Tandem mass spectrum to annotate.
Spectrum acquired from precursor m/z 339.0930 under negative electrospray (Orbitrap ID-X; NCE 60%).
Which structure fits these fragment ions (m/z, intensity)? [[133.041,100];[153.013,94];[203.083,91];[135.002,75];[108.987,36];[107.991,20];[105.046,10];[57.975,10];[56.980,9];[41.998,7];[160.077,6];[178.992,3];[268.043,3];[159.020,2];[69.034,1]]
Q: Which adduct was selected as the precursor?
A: [M-H]-
Q: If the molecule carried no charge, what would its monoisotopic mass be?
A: 340.0994
Q: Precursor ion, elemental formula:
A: C17H15N4O2S-
Q: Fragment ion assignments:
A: 203.083 C11H11N2O2-, 160.077 C10H10NO-, 135.002 C6H3N2S-, 133.041 C7H5N2O-, 105.046 C6H5N2-, 41.998 CNO-
Q: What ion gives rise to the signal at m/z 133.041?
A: C7H5N2O-
Q: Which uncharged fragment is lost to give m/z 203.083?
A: C6H4N2S
Q: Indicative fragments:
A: 41.998 = cyanate
Q: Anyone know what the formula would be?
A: C17H16N4O2S
Q: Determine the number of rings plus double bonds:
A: 12
Q: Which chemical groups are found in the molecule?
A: amide, benzene ring
Q: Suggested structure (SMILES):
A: CCCC(=O)Nc1ccc(NC(=O)c2ccc3nsnc3c2)cc1
Q: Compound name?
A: N-[4-(butanoylamino)phenyl]-2,1,3-benzothiadiazole-5-carboxamide
